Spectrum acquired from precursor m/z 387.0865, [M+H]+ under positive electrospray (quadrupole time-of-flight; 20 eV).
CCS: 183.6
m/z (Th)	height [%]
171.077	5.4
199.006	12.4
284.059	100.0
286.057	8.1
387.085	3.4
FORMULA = C15H18N2O8S
SMILES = OC1CC(C(=O)OCC(N)=O)N(S(=O)(=O)c2ccc3c(c2)OCCO3)C1
